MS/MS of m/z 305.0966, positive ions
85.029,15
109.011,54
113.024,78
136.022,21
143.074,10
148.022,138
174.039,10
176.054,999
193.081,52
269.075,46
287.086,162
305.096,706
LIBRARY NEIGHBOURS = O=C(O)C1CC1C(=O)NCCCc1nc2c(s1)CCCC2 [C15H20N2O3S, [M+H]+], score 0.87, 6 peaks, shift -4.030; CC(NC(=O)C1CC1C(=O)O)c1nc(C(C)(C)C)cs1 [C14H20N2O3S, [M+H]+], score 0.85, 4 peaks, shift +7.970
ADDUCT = [M+H]+
FORMULA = C15H16N2O3S
FRAGMENTS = 287.086 C15H15N2O2S+, 193.081 C10H13N2S+, 176.054 C10H10NS+, 148.022 C8H6NS+, 113.024 C5H5O3+
SMILES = O=C(O)C1CC1C(=O)NCCCc1nc2ccccc2s1
INSTRUMENT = Bruker timsTOF Pro 2
COLLISION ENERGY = 20/40/60 eV combined
CCS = 171.4
